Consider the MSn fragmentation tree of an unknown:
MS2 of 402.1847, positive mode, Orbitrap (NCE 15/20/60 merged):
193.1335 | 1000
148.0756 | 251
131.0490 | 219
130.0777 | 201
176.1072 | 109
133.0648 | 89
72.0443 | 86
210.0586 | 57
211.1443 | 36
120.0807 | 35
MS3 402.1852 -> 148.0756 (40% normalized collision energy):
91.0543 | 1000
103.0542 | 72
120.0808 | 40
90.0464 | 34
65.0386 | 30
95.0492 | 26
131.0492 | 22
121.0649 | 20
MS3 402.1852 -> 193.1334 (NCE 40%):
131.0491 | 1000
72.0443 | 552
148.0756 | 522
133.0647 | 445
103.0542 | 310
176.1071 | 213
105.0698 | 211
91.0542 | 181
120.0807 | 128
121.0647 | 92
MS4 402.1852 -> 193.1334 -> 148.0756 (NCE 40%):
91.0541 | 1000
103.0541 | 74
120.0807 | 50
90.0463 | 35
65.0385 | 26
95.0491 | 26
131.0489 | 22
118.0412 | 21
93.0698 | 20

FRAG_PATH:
C21H28N3O3S+ -(C12H18N2O2S)-> C9H10NO+
C21H28N3O3S+ -(C10H11NO2S)-> C11H17N2O+ -(C2H7N)-> C9H10NO+
adduct: [M+H]+
formula: C21H27N3O3S
smiles: CN(C)C(=O)c1cccc(CCNC2CCCc3ccc(S(N)(=O)=O)cc32)c1
